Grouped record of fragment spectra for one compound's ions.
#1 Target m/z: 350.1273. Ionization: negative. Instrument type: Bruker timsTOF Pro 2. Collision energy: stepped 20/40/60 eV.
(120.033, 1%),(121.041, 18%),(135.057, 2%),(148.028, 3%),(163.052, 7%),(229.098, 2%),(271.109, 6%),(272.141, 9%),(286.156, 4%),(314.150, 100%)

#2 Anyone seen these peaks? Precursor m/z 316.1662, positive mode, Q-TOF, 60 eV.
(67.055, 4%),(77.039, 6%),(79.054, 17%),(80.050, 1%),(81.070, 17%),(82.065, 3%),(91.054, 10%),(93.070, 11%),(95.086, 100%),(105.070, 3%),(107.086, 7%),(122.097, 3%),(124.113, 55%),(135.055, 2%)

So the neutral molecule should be 315.1579 from 350.1273 as [M+Cl]-, 315.1589 from 316.1662 as [M+H]+.
{"formula": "C17H21N3O3", "fragments": "from the [M+Cl]- precursor, 314.150 C17H20N3O3-; 272.141 C15H18N3O2-; 271.109 C15H15N2O3-; 163.052 C8H7N2O2-; 121.041 C6H5N2O-", "smiles": "O=C1COc2cc(NC(=O)C34CCCCC3CNC4)ccc2N1"}
